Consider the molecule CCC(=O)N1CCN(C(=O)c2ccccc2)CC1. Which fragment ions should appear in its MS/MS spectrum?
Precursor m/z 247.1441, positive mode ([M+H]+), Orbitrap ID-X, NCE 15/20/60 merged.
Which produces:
57.033 = 0.03;
77.038 = 0.09;
95.049 = 0.27;
105.033 = 1.00;
191.118 = 0.27;
247.144 = 0.23
